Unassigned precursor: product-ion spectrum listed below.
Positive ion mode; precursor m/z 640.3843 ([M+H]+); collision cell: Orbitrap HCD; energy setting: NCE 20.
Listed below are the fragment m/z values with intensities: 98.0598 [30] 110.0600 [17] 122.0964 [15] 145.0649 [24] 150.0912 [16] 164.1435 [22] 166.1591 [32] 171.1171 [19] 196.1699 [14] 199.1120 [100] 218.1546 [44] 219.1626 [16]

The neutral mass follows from [M+H]+ as 640.3843 - 1.0073 = 639.3770 Da.
Within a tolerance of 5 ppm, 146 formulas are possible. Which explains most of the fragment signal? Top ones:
C37H53NO8 -0.1 ppm, 100%
C33H49F4N5O3 -0.2 ppm, 100%
C32H50N9O3P -0.6 ppm, 100%
C33H50ClN9O2 -0.9 ppm, 100%
Tie-break: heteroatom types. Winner C37H53NO8 (-0.1 ppm, RDBE 12); runner-up C33H49F4N5O3 needs more element kinds.
Observed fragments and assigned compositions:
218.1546 C14H20NO+, loss of C23H34O7
166.1591 C11H20N+, loss of C26H34O8
164.1435 C11H18N+, loss of C26H36O8
110.0600 C6H8NO+, loss of C31H46O7
98.0598 C5H8NO+, loss of C32H46O7
Pieces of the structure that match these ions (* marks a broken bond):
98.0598 *CC(=NOC)C(*)C
Answer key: Moxidectin (C37H53NO8); SMILES C12(O)C3=CC=CC(C)CC(C)=CCC4CC(CC5(CC(=NOC)C(C)C(C(C)=CC(C)C)O5)O4)OC(=O)C1C=C(C)C(O)C2OC3
